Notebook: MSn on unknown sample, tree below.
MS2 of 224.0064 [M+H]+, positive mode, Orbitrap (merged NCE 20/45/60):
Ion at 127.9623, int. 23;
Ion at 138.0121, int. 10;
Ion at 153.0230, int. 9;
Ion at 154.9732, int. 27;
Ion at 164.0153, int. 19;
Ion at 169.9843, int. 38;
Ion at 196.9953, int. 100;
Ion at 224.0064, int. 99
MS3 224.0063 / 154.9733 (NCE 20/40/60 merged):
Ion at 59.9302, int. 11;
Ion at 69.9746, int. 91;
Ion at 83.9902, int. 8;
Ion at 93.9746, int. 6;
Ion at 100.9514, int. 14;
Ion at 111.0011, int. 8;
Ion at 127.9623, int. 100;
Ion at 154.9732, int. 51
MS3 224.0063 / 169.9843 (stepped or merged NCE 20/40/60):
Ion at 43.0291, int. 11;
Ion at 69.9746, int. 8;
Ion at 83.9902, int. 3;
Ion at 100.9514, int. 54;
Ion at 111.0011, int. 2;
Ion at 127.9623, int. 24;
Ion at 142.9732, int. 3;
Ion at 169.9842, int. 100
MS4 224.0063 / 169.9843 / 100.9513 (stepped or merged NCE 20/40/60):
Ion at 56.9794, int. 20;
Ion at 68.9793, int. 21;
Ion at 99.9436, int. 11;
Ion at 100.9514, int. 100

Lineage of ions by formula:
C7H6N5S2+, minus C2H3N3 gives C5H3N2S2+
C7H6N5S2+, minus C2H2N2 gives C5H4N3S2+
- Candidate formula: C7H5N5S2
- Enter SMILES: N#CSc1cc(SC#N)c(N)nc1N
